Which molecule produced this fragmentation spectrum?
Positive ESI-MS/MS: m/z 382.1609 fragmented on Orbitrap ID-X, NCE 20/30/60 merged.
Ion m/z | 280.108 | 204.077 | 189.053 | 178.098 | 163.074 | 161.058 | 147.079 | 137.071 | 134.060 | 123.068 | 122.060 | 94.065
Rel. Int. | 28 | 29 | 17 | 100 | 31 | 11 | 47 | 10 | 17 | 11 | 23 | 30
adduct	[M+H]+
neutral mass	381.1549
precursor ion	C18H20N7O3+
fragments	280.108 C16H14N3O2+; 147.079 C8H9N3+; 134.060 C8H8NO+; 122.060 C7H8NO+; 94.065 C6H8N+
formula	C18H19N7O3
rdbe	13
groups	amide, methoxy, urea, benzene ring
smiles	COc1ccc(NC(=O)NCc2cccc(C(N)=O)c2)cc1-n1nnnc1C
